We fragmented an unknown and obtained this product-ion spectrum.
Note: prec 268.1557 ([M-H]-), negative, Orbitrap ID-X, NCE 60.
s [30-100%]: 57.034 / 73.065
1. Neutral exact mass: 269.1627
2. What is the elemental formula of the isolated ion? C14H22NO4-
3. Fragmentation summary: 73.065 C4H9O-; 57.034 C3H5O-
4. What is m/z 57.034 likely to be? C3H5O-
5. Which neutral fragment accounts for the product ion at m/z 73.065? C10H13NO3
6. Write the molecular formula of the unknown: C14H23NO4
7. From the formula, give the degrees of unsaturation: 4
8. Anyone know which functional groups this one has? carboxylic acid, carbamate, piperidine
9. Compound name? 1-Boc-4-allyl-4-piperidinecarboxylic Acid
10. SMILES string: C=CCC1(C(=O)O)CCN(C(=O)OC(C)(C)C)CC1
